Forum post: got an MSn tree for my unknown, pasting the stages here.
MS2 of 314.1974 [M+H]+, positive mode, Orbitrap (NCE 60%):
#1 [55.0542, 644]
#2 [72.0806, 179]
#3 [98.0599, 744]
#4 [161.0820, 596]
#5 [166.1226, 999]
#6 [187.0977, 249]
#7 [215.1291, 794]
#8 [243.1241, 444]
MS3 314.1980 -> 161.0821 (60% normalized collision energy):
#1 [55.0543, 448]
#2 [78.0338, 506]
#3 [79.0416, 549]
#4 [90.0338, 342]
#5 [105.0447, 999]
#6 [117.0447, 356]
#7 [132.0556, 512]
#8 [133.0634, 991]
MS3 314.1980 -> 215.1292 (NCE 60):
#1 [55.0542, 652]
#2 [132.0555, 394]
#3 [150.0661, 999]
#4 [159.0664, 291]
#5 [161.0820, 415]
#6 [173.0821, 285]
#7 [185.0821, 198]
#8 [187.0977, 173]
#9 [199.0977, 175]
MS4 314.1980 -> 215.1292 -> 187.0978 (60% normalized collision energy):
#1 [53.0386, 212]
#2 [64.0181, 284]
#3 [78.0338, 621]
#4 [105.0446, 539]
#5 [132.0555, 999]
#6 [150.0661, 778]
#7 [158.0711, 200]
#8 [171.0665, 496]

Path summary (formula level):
C17H24N5O+ -(C9H15NO)-> C8H9N4+
C17H24N5O+ -(C5H9NO)-> C12H15N4+ -(C2H4)-> C10H11N4+
Question: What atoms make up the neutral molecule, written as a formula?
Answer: C17H23N5O
Question: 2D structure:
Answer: C1CN(c2ccnc3c2cnn3C)CCC1C(=O)N1CCCC1
Question: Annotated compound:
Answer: 1-{1-methyl-1H-pyrazolo[3,4-b]pyridin-4-yl}-4-(pyrrolidine-1-carbonyl)piperidine
